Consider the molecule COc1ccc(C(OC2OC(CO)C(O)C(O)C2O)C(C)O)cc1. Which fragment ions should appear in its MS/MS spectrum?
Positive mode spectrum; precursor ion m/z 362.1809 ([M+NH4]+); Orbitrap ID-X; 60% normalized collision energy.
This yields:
mass	I %
43.018	19
57.033	17
91.054	100
105.070	18
107.049	20
123.080	29
132.057	24
147.080	50
